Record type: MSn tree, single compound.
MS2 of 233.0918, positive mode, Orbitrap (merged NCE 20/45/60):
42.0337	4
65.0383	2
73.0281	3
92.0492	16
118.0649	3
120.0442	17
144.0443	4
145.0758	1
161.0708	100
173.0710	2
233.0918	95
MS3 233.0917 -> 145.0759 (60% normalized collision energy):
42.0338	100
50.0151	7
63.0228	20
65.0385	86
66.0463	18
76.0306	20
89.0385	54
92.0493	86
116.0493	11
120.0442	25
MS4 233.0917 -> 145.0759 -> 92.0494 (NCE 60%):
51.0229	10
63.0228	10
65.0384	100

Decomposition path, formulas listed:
C12H13N2O3+ -(C3H4O3)-> C9H9N2+ -(C3H3N)-> C6H6N+
What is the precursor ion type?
[M+H]+
Deduce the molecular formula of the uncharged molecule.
C12H12N2O3
What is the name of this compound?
3-(2-METHYL-4-OXO-4H-QUINAZOLIN-3-YL)-PROPIONIC ACID
In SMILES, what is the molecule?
Cc1nc2ccccc2c(=O)n1CCC(=O)O
